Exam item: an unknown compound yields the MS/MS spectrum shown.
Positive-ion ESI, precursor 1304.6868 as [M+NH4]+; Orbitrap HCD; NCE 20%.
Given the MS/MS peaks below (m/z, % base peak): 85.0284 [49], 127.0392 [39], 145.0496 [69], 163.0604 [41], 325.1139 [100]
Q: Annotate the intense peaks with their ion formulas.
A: 325.1139 C12H21O10+; 145.0496 C6H9O4+; 85.0284 C4H5O2+
Q: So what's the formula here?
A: C60H102O29
Q: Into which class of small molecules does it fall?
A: Lipids and lipid-like molecules > Steroids and steroid derivatives > Steroidal glycosides
Q: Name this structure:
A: Mogroside V
Q: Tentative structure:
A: CC(CCC(OC1OC(COC2OC(CO)C(O)C(O)C2O)C(O)C(O)C1OC1OC(CO)C(O)C(O)C1O)C(C)(C)O)C1CCC2(C)C3CC=C4C(CCC(OC5OC(COC6OC(CO)C(O)C(O)C6O)C(O)C(O)C5O)C4(C)C)C3(C)C(O)CC12C
Q: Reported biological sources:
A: Siraitia grosvenorii, Siraitia siamensis
